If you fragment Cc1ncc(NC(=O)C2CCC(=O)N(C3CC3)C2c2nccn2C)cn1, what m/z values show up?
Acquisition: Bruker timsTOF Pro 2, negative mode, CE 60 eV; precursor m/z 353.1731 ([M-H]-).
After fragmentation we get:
81.046 34
108.056 100
110.061 4
162.066 18
